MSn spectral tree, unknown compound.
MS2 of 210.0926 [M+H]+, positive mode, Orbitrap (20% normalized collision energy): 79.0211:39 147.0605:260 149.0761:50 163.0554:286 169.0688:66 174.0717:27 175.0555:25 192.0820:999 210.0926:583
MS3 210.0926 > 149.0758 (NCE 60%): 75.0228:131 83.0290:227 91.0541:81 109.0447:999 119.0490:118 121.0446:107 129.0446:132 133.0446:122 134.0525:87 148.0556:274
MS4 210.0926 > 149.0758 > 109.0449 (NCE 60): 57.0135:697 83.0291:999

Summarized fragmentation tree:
C11H13FNO2+ -(CH3NO2)-> C10H10F+ -(C3H4)-> C7H6F+
1. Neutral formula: C11H12FNO2
2. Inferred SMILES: c1c(F)cccc1C1CNCC1C(=O)O
